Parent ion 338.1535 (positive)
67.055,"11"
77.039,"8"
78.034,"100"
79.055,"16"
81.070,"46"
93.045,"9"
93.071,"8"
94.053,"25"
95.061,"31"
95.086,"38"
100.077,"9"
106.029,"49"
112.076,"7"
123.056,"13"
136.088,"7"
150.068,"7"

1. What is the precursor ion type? [M+H]+
2. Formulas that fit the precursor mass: C16H23N3O3S (+0.6 ppm), C14H28NO4PS (-4.3 ppm), C13H25Cl2N5O (+7.7 ppm), C9H23F3N5O3P (-8.4 ppm), C12H24F4NO3P (+9.6 ppm); 47 CHNOPSFCl formulas within 10 ppm
3. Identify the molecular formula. C16H23N3O3S
4. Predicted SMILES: c1cnc(S(N)(=O)=O)cc1C(=O)N1CCC(CC2CCCC2)C1
5. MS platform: Bruker timsTOF Pro 2
6. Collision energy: 60 eV
7. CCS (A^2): 192.2
